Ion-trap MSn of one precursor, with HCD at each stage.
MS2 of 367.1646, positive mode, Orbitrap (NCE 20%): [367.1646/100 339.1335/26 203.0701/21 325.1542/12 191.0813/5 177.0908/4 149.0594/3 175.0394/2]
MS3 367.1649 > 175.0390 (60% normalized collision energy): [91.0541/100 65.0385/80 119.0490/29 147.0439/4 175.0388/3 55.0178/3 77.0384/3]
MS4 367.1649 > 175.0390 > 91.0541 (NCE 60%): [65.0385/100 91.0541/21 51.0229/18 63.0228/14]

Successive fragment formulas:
C21H23N2O4+ -(C11H16N2O)-> C10H7O3+ -(C3O3)-> C7H7+
adduct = [M+H]+
formula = C21H22N2O4
class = Benzenoids > Benzene and substituted derivatives > Anilides
smiles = CCOc1ccc2oc(C)c(C(=O)Nc3ccc(N(C)C(C)=O)cc3)c2c1
name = 5-ETHOXY-2-METHYL-N-[4-(N-METHYLACETAMIDO)PHENYL]-1-BENZOFURAN-3-CARBOXAMIDE
